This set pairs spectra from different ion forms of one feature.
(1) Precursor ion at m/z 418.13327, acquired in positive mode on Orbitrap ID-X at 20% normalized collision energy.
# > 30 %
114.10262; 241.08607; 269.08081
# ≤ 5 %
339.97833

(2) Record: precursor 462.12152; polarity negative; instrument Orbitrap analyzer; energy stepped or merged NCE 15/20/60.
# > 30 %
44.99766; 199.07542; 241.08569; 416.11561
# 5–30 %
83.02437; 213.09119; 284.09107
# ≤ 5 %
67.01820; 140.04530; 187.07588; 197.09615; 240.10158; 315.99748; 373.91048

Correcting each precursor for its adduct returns 417.1260 from 418.13327 as [M+H]+, 417.1233 from 462.12152 as [M+HCOO]-.
{"formula": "C21H23NO6S", "fragments": "from the [M+HCOO]- precursor, 416.11561 C21H22NO6S-; 284.09107 C16H14NO4-; 241.08569 C15H13O3-; 213.09119 C14H13O2-; 199.07542 C13H11O2-", "smiles": "c1(=O)oc2cc(C)c3c(C)coc3c2c(C)c1CC(=O)NC1(C)CCS(=O)(=O)C1"}
